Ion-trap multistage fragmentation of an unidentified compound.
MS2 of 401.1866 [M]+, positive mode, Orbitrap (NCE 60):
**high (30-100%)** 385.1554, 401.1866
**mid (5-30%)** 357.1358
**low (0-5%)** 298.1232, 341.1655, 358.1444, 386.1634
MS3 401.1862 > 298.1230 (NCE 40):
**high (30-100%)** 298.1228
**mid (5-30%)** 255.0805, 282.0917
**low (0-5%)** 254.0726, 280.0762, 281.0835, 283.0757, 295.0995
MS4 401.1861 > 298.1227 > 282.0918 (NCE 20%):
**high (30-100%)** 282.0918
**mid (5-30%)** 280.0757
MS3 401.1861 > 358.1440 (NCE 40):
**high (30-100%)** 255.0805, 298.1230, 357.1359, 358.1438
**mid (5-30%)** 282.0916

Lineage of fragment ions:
C25H25N2O3+ -(C4H9NO2)-> C21H16NO+ -(CH4)-> C20H12NO+
C25H25N2O3+ -(C2H5N)-> C23H20NO3+
{"formula": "C25H25N2O3+", "smiles": "COC(=O)c1ccccc1-c1c2ccc(=[N+](C)C)cc-2oc2cc(N(C)C)ccc12", "name": "TMRM"}
